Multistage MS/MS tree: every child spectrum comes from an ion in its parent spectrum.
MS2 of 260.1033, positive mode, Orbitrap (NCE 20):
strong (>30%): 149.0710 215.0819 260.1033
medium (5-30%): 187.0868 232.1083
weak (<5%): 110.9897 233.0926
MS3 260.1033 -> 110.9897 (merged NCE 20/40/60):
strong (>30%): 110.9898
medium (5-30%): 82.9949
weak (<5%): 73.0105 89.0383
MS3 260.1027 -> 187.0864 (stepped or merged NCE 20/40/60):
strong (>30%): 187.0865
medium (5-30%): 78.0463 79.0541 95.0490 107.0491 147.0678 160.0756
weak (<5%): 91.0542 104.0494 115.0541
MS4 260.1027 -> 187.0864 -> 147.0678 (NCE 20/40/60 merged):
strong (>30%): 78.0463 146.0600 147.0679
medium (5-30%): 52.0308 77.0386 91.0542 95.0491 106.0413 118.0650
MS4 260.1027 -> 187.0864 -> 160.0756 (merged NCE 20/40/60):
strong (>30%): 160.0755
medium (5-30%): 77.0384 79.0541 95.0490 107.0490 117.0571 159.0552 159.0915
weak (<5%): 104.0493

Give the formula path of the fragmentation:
C13H14N3O3+ -(C2H3NO2)-> C11H11N2O+ -(C2H2N)-> C9H9NO+
C13H14N3O3+ -(C2H3NO2)-> C11H11N2O+ -(CHN)-> C10H10NO+
Question: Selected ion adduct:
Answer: [M+H]+
Question: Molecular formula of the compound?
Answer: C13H13N3O3
Question: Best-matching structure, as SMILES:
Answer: Cc1ccc2oc(NC3CCC(=O)NC3=O)nc2c1
